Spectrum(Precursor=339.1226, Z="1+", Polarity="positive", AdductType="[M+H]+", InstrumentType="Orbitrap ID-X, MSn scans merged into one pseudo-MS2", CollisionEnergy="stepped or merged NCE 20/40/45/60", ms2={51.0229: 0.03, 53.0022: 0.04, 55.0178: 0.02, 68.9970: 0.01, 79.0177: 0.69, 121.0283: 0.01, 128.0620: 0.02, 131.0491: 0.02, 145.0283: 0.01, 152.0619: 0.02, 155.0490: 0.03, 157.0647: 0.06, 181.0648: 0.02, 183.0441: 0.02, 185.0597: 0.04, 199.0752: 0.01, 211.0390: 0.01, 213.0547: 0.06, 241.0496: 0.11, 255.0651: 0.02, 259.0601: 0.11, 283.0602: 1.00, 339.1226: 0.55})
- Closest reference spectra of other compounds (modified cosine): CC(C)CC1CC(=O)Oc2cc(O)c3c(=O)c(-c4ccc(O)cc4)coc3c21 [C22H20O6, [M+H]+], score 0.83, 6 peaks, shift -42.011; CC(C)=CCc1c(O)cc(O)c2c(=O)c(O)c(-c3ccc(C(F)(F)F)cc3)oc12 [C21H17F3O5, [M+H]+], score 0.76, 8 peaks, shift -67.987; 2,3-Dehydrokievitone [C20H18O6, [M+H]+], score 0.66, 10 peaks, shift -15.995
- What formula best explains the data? C20H18O5
- Where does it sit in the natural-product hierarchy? Shikimates and Phenylpropanoids; Isoflavonoids; Isoflavones
- Tentative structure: CC(C)=CCc1c(O)cc(O)c2c(=O)c(-c3ccc(O)cc3)coc12
- Name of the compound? Lupiwighteone
